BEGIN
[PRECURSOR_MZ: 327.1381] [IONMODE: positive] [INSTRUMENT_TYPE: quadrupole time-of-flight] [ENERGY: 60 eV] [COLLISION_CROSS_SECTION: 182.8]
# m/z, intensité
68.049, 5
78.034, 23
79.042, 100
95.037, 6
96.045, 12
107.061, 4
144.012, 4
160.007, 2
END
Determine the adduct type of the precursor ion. [M+H]+
So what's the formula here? C15H22N2O4S
Give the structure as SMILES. CN(CC(=O)OC1CCCCCC1)S(=O)(=O)c1cccnc1
Give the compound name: cycloheptyl 2-(N-methylpyridine-3-sulfonamido)acetate
